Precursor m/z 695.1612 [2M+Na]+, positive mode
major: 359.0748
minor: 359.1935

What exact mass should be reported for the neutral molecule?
336.0852
What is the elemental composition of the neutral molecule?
C14H16ClF3N2O2
Instrument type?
Bruker timsTOF Pro 2
Which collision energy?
20 eV
CCS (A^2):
239.2
